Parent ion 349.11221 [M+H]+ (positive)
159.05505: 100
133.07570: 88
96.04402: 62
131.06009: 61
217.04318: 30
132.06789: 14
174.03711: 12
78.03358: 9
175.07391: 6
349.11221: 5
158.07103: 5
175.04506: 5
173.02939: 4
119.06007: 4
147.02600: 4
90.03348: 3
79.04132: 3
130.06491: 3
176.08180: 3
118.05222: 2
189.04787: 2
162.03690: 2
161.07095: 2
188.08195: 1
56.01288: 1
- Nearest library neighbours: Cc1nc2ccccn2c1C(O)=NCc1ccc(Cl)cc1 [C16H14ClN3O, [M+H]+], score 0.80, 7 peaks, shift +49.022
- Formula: C19H16N4OS
- Which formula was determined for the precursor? C19H17N4OS+
- Write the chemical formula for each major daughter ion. 217.04318 C11H9N2OS+, 159.05505 C9H7N2O+, 133.07570 C8H9N2+, 132.06789 C8H8N2+, 131.06009 C8H7N2+
- Substructures: amide, pyridine, thiophene, imidazole
- Which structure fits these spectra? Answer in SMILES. Cc1nc2ccccn2c1C(=O)NCc1cncc(-c2cccs2)c1
- Instrument: Orbitrap ID-X
- CE: 60% (normalized)
